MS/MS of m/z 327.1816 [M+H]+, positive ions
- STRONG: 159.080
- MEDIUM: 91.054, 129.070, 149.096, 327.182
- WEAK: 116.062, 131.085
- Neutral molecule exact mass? 326.1743
- Formula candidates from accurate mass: C18H22N4O2 (+0.1 ppm), C13H25F3N4S (-2.7 ppm), C16H27N2O3P (-4.9 ppm); 18 CHNOPSFCl formulas within 5 ppm
- Proposed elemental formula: C18H22N4O2
- What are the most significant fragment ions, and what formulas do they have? 159.080 C11H11O+; 129.070 C10H9+; 91.054 C7H7+
- Connectivity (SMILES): c1cc(C(=O)N2CCCCC2c2nc(=O)[nH][nH]2)cc2c1CCCC2
- Instrument: Orbitrap ID-X
- Energy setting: merged NCE 20/30/60
